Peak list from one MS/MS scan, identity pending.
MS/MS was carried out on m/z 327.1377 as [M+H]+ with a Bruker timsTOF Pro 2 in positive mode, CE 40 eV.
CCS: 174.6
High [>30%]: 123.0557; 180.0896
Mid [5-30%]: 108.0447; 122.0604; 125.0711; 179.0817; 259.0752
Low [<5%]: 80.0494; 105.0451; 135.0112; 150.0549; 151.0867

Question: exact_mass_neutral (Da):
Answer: 326.1300
Question: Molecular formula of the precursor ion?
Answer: C15H23N2O4S+
Question: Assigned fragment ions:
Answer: 259.0752 C10H15N2O4S+, 180.0896 C9H12N2O2+, 179.0817 C9H11N2O2+, 125.0711 C6H9N2O+, 123.0557 C6H7N2O+, 122.0604 C7H8NO+, 108.0447 C6H6NO+, 80.0494 C5H6N+
Question: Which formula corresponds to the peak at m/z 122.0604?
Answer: C7H8NO+
Question: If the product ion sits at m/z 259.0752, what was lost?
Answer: C5H8
Question: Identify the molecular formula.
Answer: C15H22N2O4S
Question: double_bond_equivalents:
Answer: 6
Question: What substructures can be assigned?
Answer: amide, sulfone, pyridine
Question: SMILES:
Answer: CC(C(=O)NCc1ccnc(OC2CCCC2)c1)S(C)(=O)=O
